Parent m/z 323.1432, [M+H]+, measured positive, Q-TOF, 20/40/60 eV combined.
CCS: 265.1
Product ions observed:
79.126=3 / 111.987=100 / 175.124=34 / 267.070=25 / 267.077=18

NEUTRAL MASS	322.1351
PRECURSOR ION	C16H23N2O3S+
FRAGMENTS	111.987 C4H2NOS+
FORMULA	C16H22N2O3S
RDBE	7
GROUPS	ester, amide, pyrrolidine, thiazole
SMILES	c1(C(=O)N2CC3CCCC3(C(=O)OC(C)(C)C)C2)cscn1
